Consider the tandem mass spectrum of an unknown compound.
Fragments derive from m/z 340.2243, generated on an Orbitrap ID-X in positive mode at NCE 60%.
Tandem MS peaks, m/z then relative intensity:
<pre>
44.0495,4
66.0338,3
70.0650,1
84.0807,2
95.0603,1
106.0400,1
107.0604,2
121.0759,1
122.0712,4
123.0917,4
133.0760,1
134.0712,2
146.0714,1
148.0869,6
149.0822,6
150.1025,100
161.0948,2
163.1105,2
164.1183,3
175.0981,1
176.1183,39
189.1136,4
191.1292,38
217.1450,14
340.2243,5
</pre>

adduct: [M+H]+
precursor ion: C18H26N7+
formula: C18H25N7
groups: aniline nitrogen, piperazine, pyrrolidine, pyrimidine
smiles: Cc1ncnc(N2CCN(c3ccnc(N4CCCC4)n3)CC2)c1C
